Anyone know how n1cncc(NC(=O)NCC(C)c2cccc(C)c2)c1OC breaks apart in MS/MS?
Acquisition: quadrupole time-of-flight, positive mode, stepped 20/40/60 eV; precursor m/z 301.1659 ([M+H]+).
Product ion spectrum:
98.072 2 C4H8N3+
99.056 3 C4H7N2O+
105.071 10 C8H9+
111.020 14
126.067 55 C5H8N3O+
133.102 10 C10H13+
150.128 4 C10H16N+
152.046 83 C6H6N3O2+
301.166 100 C16H21N4O2+
Ion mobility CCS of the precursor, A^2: 175.0
